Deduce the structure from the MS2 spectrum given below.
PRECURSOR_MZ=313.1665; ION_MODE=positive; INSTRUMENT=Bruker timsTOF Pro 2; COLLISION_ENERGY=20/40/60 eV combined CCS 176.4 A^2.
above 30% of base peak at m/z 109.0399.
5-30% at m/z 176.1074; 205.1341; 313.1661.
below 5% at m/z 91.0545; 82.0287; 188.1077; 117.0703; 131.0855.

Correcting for [M+H]+, the parent compound comes out at 313.1665 - 1.0073 = 312.1592 Da.
Within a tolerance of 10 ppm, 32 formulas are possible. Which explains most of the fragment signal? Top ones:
C10H20N10S -0.3 ppm, 100%
C14H21FN4O3 -1.7 ppm, 100%
C17H20N4O2 +1.9 ppm, 100%
C12H21ClN8 +4.7 ppm, 100%
C12H18F2N8 -9.7 ppm, 100%
C17H20N4O2 and C10H20N10S explain the fragments about equally well. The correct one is C17H20N4O2 (+1.9 ppm, RDBE 10).
Subformula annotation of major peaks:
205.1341 C12H17N2O+, loss of C5H4N2O
176.1074 C11H14NO+, loss of C6H7N3O
109.0399 C5H5N2O+, loss of C12H16N2O
91.0545 C7H7+, loss of C10H14N4O2; benzyl/tropylium
Fragments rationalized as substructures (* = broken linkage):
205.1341 *NCC1CC(=O)N(C)C1c1ccccc1
176.1074 *C1CC(=O)N(C)C1c1ccccc1
109.0399 *C(=O)c1cn[nH]c1C
91.0545 *C(*)c1ccccc1
The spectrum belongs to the C17H20N4O2 compound Cc1[nH]ncc1C(=O)NCC1CC(=O)N(C)C1c1ccccc1.
